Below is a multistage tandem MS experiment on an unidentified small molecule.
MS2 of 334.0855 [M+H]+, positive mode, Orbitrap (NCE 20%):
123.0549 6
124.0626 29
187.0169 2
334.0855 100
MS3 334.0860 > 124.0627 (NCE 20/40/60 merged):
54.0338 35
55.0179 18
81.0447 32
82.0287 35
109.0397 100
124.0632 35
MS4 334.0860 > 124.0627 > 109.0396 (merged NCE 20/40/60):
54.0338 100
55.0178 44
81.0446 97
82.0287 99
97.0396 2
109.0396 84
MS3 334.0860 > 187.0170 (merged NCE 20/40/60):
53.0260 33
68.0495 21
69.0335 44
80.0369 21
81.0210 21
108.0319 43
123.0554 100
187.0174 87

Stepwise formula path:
C15H16N3O4S+ -(C9H8NO3S)-> C6H8N2O+ -(CH3)-> C5H5N2O+
C15H16N3O4S+ -(C9H9NO)-> C6H7N2O3S+
FORMULA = C15H15N3O4S
NAME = N-(6-methoxypyridin-3-yl)-1-methyl-2-oxo-2,3-dihydro-1H-indole-5-sulfonamide
SMILES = COc1ccc(NS(=O)(=O)c2ccc3c(c2)CC(=O)N3C)cn1
